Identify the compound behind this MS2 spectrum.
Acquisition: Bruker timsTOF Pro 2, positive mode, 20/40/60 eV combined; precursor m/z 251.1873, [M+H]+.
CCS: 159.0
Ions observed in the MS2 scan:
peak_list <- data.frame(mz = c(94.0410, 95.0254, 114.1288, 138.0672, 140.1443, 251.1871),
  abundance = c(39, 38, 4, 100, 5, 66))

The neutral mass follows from [M+H]+ as 251.1873 - 1.0073 = 250.1800 Da.
Candidates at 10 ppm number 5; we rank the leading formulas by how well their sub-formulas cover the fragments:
C13H22N4O +2.6 ppm, 100%
C10H23FN4O2 -1.9 ppm, 25%
C11H27N2O2P -4.0 ppm, 5%
Best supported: C13H22N4O, mass error +2.6 ppm, RDBE 5.
MS2 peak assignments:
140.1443 C9H18N+, loss of C4H5N3O
138.0672 C6H8N3O+, loss of C7H15N
114.1288 C7H16N+, loss of C6H7N3O
95.0254 C4H3N2O+, loss of C9H20N2
94.0410 C4H4N3+, loss of C9H19NO
Parts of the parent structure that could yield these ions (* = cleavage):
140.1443 *CCN1CC(C)CC(C)C1
138.0672 *CCNC(=O)c1cc[nH]n1
114.1288 *N1CC(C)CC(C)C1
95.0254 *C(=O)c1cc[nH]n1
Hit: N-[2-(3,5-dimethylpiperidin-1-yl)ethyl]-1H-pyrazole-3-carboxamide, C13H22N4O, CC1CC(C)CN(CCNC(=O)c2cc[nH]n2)C1
